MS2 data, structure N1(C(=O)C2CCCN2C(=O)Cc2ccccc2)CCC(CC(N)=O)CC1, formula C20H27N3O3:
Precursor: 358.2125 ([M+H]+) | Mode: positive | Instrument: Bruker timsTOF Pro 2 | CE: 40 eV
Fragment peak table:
      Mass     Height        ion
================================
   70.0656        100     C4H8N+
   91.0547         48      C7H7+
  126.0918         10   C7H12NO+
  143.1188         18  C7H15N2O+
  188.1083         42  C12H14NO+
  216.1032         20 C13H14NO2+
  240.1714          2 C12H22N3O2+
CCS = 179.7
